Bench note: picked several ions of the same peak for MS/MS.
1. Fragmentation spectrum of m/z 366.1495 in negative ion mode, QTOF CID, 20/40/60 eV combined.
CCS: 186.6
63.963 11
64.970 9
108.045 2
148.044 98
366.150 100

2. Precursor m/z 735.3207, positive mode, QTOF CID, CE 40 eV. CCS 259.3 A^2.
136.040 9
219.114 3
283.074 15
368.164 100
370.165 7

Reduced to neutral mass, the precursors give 367.1568 from 366.1495 as [M-H]-, 367.1567 from 735.3207 as [2M+H]+.
Suggest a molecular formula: C17H25N3O4S
Main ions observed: from the [2M+H]+ precursor, 368.164 C17H26N3O4S+, 283.074 C12H15N2O4S+, 136.040 C7H6NO2+
Propose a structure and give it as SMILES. COc1ccc(C(=O)N2CCCC(S(=O)(=O)NC3CCCC3)C2)cn1
